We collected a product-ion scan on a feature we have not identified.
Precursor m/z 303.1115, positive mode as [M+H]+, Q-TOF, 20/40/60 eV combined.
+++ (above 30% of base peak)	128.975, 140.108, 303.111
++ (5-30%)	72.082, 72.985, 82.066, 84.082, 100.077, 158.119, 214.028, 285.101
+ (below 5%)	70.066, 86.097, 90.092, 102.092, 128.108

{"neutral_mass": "302.1033", "precursor_ion": "C13H20ClN2O4+", "fragments": "285.101 C13H18ClN2O3+, 140.108 C8H14NO+, 128.975 C5H2ClO2+, 82.066 C5H8N+, 72.082 C4H10N+", "neutral_losses": "H2O (water) to 285.101", "diagnostic_ions": "100.077 = methylene-morpholinium", "formula": "C13H19ClN2O4", "rdbe": "5", "groups": "amide; alcohol; tertiary amine; morpholine; furan; aryl chloride", "smiles": "CC1COCC(CO)(CNC(=O)c2coc(Cl)c2)N1C", "name": "5-chloro-N-{[(3S,5R)-3-(hydroxymethyl)-4,5-dimethylmorpholin-3-yl]methyl}furan-3-carboxamide"}
